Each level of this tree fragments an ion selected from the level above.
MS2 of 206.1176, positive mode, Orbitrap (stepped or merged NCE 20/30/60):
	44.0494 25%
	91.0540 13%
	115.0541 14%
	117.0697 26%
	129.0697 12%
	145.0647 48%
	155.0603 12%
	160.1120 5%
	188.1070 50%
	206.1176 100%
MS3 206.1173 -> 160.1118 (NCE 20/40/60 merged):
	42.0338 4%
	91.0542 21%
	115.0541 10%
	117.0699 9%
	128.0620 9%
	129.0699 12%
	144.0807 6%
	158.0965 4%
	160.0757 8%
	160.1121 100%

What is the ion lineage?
C12H16NO2+ -(CH2O2)-> C11H14N+
What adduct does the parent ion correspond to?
[M+H]+
Candidate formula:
C12H15NO2
Elucidated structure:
CN1CC(C(=O)O)C(c2ccccc2)C1
